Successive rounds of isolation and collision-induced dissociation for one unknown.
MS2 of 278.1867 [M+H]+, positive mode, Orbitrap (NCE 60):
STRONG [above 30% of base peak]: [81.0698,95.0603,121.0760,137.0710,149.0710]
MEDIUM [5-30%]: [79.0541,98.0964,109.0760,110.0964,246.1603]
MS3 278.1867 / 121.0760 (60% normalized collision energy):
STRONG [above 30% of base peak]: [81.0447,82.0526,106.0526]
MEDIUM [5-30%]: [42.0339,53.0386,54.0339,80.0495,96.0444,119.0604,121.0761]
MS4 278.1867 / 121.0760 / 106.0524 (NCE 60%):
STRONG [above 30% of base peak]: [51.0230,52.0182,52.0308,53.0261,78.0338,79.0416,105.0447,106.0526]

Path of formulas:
C15H24N3O2+, minus C8H15NO2 gives C7H9N2+, minus CH3 gives C6H6N2+
- Elemental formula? C15H23N3O2
- SMILES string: O=C(NCC1(OC)CCCC1)C1CCc2nccn2C1
